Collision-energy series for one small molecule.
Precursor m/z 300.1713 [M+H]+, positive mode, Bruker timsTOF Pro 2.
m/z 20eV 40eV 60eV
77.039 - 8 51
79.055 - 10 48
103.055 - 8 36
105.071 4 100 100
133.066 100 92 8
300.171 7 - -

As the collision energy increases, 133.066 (C9H9O+) gives way to 105.071 (C8H9+) as the dominant ion.
Main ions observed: 133.066 C9H9O+, 105.071 C8H9+, 103.055 C8H7+, 77.039 C6H5+
Formula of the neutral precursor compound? C17H21N3O2
Predicted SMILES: C(=O)(c1cc(C)ccc1C)N1CCC(c2nc(C)no2)CC1
What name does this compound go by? 1-(2,5-dimethylbenzoyl)-4-(3-methyl-1,2,4-oxadiazol-5-yl)piperidine
